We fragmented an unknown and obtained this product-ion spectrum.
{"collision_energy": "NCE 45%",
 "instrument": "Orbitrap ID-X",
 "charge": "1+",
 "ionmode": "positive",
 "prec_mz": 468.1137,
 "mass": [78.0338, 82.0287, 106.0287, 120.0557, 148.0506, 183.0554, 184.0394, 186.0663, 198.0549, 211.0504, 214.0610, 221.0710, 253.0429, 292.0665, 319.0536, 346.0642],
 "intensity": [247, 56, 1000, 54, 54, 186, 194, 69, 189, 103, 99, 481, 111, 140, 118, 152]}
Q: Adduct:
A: [M+H]+
Q: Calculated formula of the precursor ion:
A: C25H18N5O3S+
Q: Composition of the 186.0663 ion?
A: C10H8N3O+
Q: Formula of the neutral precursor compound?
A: C25H17N5O3S
Q: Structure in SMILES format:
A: O=C(NN=Cc1ccc(Sc2nc3ccccc3c(=O)n2-c2ccccc2)o1)c1ccncc1
